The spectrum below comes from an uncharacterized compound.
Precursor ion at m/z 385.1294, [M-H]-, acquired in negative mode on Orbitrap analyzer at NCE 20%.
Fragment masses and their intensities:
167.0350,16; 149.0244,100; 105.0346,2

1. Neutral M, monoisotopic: 386.1366
2. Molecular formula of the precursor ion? C21H21O7-
3. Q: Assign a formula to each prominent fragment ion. 167.0350 C8H7O4-; 149.0244 C8H5O3-
4. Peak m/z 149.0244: C8H5O3-
5. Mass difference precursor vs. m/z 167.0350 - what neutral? C13H14O3
6. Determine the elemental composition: C21H22O7
7. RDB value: 11
8. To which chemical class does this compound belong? Benzenoids > Benzene and substituted derivatives > Benzoic acids and derivatives
9. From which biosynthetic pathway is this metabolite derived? Polyketides / Chromanes / Azaphilones
10. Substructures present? ester, ketone, phenol, alcohol, benzene ring
11. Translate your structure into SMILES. CC=CC1=CC2=CC(=O)C(C)(O)C(OC(=O)c3c(C)cc(O)cc3O)C2CO1
12. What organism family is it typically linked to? Trichocomaceae
